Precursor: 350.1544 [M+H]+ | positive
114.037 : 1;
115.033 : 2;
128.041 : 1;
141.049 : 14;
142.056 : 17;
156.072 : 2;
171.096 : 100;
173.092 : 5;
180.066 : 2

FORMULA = C17H23N3O3S
FRAGMENTS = 171.096 C8H15N2S+; 142.056 C6H10N2S+; 141.049 C6H9N2S+
NAME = methyl 5-{[4-(butan-2-yl)-1,3-thiazol-2-yl](methyl)carbamoyl}-2,4-dimethyl-1H-pyrrole-3-carboxylate
SMILES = CCC(C)c1csc(N(C)C(=O)c2[nH]c(C)c(C(=O)OC)c2C)n1
INSTRUMENT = Bruker timsTOF Pro 2
COLLISION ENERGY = stepped 20/40/60 eV
CCS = 187.5
